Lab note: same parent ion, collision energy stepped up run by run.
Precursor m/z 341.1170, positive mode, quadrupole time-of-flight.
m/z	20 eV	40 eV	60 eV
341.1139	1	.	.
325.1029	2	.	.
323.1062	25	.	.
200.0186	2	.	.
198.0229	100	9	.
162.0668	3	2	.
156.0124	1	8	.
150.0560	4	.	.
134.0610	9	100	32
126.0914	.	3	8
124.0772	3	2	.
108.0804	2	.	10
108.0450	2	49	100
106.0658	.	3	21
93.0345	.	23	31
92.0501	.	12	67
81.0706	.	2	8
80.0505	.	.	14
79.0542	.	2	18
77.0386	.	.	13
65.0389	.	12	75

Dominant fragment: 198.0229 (C8H8NO3S+) at low energy, 108.0450 (C6H6NO+) at high energy.
Adduct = [M+H]+
Fragments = 323.1062 C15H19N2O4S+; 198.0229 C8H8NO3S+; 134.0610 C8H8NO+; 108.0450 C6H6NO+; 106.0658 C7H8N+; 93.0345 C6H5O+; 92.0501 C6H6N+; 80.0505 C5H6N+
Formula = C15H20N2O5S
Smiles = CC(=O)Nc1ccc(S(=O)(=O)N2CCCC2CCC(=O)O)cc1
